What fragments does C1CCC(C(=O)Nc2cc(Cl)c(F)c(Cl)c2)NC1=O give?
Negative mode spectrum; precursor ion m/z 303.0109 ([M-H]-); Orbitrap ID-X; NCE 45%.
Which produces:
strong (>30%): 177.963 [C6H3Cl2FN-]
medium (5-30%): 41.998 [CNO-] 96.045 [C5H6NO-] 303.010 [C12H10Cl2FN2O2-]
weak (<5%): 81.034 [C5H5O-] 124.040 [C6H6NO2-] 224.028 [C11H8ClFNO-] 260.004 [C11H9Cl2FNO-]
